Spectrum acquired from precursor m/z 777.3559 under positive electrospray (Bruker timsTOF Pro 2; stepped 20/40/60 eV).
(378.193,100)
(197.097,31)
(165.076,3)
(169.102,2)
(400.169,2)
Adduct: [2M+Na]+
Formula: C21H23N5O2
Smiles: C1C(NC(=O)NCc2ccccc2Oc2cccc(C)c2)CCc2ncnn21
